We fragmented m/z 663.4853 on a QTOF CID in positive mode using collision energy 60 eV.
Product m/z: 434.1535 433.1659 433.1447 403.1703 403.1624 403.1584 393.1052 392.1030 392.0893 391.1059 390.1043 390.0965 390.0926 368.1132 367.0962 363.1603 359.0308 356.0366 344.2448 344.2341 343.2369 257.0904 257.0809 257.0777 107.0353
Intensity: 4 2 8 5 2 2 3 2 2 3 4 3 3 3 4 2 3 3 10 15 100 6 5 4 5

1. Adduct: [2M+Na]+
2. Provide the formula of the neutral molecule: C19H32N2O2
